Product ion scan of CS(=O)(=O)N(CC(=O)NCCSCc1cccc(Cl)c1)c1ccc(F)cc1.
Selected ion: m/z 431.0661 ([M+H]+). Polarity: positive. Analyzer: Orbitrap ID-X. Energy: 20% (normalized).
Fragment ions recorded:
Mz 352.0802, height 999, id C17H18ClFN2OS+
Mz 124.0553, height 865, id C7H7FN+
Mz 185.0182, height 722, id C7H6FN2OS+
Mz 227.0645, height 699, id C10H12FN2OS+
Mz 125.0149, height 270
Mz 273.0700, height 149, id C11H14FN2O3S+
Mz 202.0447, height 95, id C9H13ClNS+
Mz 212.0292, height 91, id C10H11ClNS+
Mz 196.1002, height 60
Mz 194.0848, height 30
Mz 431.0657, height 27, id C18H21ClFN2O3S2+
